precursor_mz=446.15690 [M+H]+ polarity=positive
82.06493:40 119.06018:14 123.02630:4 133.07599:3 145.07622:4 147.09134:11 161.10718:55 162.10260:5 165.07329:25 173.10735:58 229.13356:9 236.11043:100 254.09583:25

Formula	C22H27N3O3S2
Precursor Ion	C22H28N3O3S2+
Fragments	254.09583 C11H16N3O2S+; 236.11043 C13H18NOS+; 173.10735 C11H13N2+; 165.07329 C10H13S+; 161.10718 C10H13N2+; 147.09134 C9H11N2+; 145.07622 C9H9N2+; 123.02630 C7H7S+
Smiles	CC(C)Sc1ccc(CC(=O)NCCN2c3ccccc3N(C3CC3)S2(=O)=O)cc1
Instrument	Orbitrap ID-X
Collision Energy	NCE 30
